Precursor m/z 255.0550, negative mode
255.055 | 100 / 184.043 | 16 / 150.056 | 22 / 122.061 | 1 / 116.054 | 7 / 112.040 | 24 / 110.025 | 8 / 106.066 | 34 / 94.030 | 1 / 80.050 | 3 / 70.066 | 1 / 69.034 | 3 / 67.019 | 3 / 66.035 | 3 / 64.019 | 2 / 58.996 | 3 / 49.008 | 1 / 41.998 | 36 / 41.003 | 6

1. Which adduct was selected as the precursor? [M-H]-
2. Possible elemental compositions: C12H8F4N2 (-0.3 ppm), C7H14FN2O5P (-0.6 ppm), C9H12N4O3S (-2.9 ppm), C10H13N2O4P (+3.8 ppm), C9H9F5N2O (-4.8 ppm); 15 CHNOPSFCl formulas within 5 ppm
3. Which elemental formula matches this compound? C9H12N4O3S
4. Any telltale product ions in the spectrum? 41.998 = cyanate
5. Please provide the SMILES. O=C(c1n[nH]c(=O)[nH]c1=O)N1CCCSCC1
6. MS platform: Orbitrap ID-X, MSn scans merged into one pseudo-MS2
7. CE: merged NCE 20/30/40/60
